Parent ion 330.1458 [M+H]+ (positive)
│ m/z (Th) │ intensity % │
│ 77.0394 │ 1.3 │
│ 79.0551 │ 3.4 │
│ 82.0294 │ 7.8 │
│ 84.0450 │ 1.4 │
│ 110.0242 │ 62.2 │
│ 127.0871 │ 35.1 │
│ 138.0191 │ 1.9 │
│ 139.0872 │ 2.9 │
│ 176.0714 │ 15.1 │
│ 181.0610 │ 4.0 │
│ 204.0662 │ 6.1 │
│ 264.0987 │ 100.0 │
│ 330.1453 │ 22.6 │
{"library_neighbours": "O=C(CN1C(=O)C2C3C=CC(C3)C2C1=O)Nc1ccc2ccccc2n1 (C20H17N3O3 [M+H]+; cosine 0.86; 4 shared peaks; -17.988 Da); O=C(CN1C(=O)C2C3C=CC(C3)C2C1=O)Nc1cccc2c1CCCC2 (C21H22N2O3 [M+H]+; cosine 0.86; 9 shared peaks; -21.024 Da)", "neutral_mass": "329.1376", "formula": "C17H19N3O4", "smiles": "Cc1cc(CN(C)C(=O)CN2C(=O)C3C4C=CC(C4)C3C2=O)no1", "instrument": "Bruker timsTOF Pro 2", "collision_energy": "stepped 20/40/60 eV"}
